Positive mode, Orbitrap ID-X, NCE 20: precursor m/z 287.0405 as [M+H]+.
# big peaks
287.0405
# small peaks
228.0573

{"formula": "C15H11ClN2S", "precursor_ion": "C15H12ClN2S+", "groups": "benzene ring; imidazole; aryl chloride", "smiles": "S=c1[nH]cc(-c2ccccc2)n1-c1cccc(Cl)c1"}
